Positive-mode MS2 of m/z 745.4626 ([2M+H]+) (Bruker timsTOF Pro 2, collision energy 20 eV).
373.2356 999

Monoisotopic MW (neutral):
372.2274
Candidate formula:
C19H28N6O2
Formula, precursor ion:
C38H57N12O4+
Exercise: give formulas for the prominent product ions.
373.2356 C19H29N6O2+
